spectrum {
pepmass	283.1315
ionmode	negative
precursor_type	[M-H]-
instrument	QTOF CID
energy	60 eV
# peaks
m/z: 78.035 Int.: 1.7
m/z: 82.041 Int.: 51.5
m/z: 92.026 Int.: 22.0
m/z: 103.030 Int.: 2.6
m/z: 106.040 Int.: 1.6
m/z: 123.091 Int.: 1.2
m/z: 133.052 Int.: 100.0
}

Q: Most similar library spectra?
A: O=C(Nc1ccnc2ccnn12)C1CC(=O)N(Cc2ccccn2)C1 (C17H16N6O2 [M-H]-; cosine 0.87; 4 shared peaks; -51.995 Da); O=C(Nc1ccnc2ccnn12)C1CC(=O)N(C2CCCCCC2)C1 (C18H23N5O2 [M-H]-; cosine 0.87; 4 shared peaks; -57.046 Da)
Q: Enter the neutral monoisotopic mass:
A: 284.1386
Q: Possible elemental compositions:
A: C14H16N6O (+0.8 ppm), C11H25FN2OS2 (-1.6 ppm), C13H26ClFOS (+3.8 ppm), C12H26FO2PS (+4.4 ppm), C9H16F4N6 (+5.3 ppm); 25 CHNOPSFCl formulas within 10 ppm
Q: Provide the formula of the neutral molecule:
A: C14H16N6O
Q: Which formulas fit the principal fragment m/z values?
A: 133.052 C6H5N4-, 92.026 C4H2N3-, 82.041 C3H4N3-
Q: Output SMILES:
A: CC(C)(C)c1cc(C(=O)Nc2ccnc3ccnn23)[nH]n1
